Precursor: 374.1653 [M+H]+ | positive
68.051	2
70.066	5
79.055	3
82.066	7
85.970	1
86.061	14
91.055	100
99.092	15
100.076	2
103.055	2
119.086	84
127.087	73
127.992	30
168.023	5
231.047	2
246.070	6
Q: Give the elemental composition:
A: C18H23N5O2S
Q: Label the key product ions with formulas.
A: 127.992 C3H2N3OS+, 127.087 C6H11N2O+, 119.086 C9H11+
Q: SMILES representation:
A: CC1C(=O)N(C)CCN1C(=O)Nc1nnc(C(C)(C)c2ccccc2)s1
Q: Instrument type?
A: Bruker timsTOF Pro 2
Q: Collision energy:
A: 60 eV
Q: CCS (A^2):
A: 196.4
